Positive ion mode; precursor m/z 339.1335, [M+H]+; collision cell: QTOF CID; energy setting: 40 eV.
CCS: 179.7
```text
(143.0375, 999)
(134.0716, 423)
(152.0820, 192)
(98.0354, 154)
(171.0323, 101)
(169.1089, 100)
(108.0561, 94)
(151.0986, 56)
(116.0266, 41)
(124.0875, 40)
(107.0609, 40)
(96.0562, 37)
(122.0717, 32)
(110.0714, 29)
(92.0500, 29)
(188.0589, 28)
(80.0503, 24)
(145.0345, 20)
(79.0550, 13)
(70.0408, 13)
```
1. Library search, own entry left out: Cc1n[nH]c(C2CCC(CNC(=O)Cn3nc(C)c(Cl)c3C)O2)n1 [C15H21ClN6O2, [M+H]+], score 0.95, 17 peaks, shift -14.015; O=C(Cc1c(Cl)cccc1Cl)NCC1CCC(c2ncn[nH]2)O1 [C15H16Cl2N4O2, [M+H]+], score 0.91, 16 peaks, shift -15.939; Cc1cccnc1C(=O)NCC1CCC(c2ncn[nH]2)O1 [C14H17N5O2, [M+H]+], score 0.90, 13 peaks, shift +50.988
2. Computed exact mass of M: 338.1258
3. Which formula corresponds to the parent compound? C14H19ClN6O2
4. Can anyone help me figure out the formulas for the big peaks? 171.0323 C7H8ClN2O+, 152.0820 C7H10N3O+, 143.0375 C6H8ClN2+, 134.0716 C7H8N3+, 98.0354 C3H4N3O+
5. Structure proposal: c1n[nH]c(C2CCC(CNC(=O)Cn3nc(C)c(Cl)c3C)O2)n1
